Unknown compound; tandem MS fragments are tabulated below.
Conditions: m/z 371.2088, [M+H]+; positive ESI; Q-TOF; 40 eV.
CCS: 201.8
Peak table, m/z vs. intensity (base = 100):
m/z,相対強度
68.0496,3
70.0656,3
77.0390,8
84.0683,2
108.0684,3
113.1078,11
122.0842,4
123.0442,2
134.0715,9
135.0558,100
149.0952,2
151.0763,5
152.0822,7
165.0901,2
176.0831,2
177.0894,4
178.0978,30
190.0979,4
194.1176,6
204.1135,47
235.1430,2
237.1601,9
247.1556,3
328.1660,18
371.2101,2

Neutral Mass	370.2005
Precursor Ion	C20H27N4O3+
Fragments	204.1135 C11H14N3O+, 178.0978 C9H12N3O+, 135.0558 C7H7N2O+
Diagnostic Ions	77.0390 = phenyl
Formula	C20H26N4O3
Rdbe	10
Groups	amide, methoxy, tertiary amine, benzene ring, piperazine, pyrazole
Smiles	c1cc(OC)ccc1OCCN1CCN(C(=O)c2cc(C3CC3)[nH]n2)CC1
